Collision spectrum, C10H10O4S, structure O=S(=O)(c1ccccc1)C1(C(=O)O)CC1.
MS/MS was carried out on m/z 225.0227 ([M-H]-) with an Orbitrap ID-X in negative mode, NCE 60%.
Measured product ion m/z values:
<mz>63.9619 93.0340 105.0010 141.0009</mz>
<intensity>100 10 21 33</intensity>
<assignment>"O2S-" "" "C3H5O2S-" "C6H5O2S-"</assignment>
